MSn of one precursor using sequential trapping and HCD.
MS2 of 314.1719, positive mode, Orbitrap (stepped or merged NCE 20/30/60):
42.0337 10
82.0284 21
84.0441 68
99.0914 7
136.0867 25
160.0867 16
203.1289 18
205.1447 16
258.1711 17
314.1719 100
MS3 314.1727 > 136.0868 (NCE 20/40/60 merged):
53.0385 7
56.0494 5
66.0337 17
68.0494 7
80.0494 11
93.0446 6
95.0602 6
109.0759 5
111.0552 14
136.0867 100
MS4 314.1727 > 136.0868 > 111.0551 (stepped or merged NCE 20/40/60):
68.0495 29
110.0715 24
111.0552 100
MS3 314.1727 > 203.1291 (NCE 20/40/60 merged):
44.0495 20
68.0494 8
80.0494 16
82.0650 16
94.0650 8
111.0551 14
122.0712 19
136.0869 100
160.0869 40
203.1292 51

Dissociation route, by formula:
C15H20N7O+ -(C8H10N4O)-> C7H10N3+
C15H20N7O+ -(C4H5N3O)-> C11H15N4+
ADDUCT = [M+H]+
FORMULA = C15H19N7O
SMILES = Cc1ccnc(N2CC3CN(C(=O)c4cn(C)nn4)CC3C2)n1
